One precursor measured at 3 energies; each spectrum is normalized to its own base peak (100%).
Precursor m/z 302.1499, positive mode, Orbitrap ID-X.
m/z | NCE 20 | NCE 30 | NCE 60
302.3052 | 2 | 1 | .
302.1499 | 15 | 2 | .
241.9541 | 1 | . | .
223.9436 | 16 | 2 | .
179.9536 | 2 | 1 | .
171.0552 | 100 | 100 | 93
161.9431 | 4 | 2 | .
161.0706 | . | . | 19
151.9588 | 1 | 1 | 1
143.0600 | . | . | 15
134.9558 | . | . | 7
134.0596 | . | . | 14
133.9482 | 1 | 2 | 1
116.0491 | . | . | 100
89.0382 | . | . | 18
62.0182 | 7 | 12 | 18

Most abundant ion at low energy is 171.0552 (C10H7N2O+); at high energy it is 116.0491 (C8H6N+).
ADDUCT: [M+H]+
FORMULA: C16H19N3O3
SMILES: CC1COC(CO)CN1C(=O)c1ccc(-c2cn[nH]c2)cc1
